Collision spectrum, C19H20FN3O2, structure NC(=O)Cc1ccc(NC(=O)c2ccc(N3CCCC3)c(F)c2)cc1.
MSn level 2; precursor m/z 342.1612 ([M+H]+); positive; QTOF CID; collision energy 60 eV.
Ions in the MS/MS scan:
#m/z,intensità,assegnazione
95.030,12,C6H4F+
109.046,14,C7H6F+
110.041,6,C6H5FN+
115.055,6,
116.051,11,
122.041,53,C7H5FN+
135.049,7,C8H6FN+
136.056,10,C8H7FN+
144.082,10,
150.036,19,C8H5FNO+
164.088,100,C10H11FN+
192.083,71,C11H11FNO+
